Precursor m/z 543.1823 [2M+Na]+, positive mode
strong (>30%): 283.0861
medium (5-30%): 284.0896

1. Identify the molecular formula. C14H13FN2O2
2. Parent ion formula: C28H26F2N4NaO4+
3. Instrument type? Bruker timsTOF Pro 2
4. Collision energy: 20/40/60 eV combined
5. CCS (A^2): 216.2
